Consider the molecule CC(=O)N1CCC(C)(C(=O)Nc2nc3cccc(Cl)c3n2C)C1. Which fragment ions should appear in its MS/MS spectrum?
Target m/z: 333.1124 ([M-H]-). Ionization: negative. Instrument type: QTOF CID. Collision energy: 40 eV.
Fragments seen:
180.033,100; 291.102,87; 333.112,20; 191.996,13; 140.072,10; 165.011,7; 112.076,5; 273.091,3; 98.061,3
